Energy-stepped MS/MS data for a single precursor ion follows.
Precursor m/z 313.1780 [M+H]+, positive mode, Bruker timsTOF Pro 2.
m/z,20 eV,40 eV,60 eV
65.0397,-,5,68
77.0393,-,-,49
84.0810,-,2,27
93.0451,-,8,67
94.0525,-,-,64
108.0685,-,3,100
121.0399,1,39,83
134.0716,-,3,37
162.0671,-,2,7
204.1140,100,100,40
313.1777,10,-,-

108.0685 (C6H8N2+) becomes the base peak at high energy, while 204.1140 (C11H14N3O+) holds that role at low energy.
- Exercise: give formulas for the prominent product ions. 204.1140 C11H14N3O+, 134.0716 C7H8N3+, 121.0399 C6H5N2O+, 108.0685 C6H8N2+, 94.0525 C5H6N2+, 93.0451 C5H5N2+, 84.0810 C5H10N+, 65.0397 C5H5+
- Neutral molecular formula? C16H20N6O
- In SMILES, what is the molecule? C1CCN(C(=O)c2ccnnc2C)C1Cn1cc(C2CC2)nn1
